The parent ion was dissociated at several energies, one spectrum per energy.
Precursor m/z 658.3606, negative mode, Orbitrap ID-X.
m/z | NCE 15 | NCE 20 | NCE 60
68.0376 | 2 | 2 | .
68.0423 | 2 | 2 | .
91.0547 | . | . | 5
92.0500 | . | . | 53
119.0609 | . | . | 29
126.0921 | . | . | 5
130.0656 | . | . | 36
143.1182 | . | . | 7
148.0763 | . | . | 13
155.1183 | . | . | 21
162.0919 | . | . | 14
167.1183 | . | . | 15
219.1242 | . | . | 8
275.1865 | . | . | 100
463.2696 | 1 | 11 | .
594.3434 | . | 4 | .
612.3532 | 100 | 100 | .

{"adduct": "[M+HCOO]-", "formula": "C36H47N5O4", "smiles": "CC(C)(C)NC(=O)C1CN(Cc2cccnc2)CCN1CC(O)CC(Cc1ccccc1)C(=O)NC1c2ccccc2CC1O", "name": "indinavir"}
